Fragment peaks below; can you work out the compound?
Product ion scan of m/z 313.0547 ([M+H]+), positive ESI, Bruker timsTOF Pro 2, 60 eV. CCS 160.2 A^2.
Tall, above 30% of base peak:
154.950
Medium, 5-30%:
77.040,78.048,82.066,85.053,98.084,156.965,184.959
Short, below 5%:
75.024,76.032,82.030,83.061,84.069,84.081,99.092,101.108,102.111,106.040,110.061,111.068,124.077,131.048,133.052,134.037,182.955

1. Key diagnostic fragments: 77.040 = phenyl
2. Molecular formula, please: C13H17BrN2O2
3. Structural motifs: amide; secondary amine; benzene ring; piperazine; aryl bromide
4. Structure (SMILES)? Brc1cccc(OCC(=O)N2CCNCC2C)c1
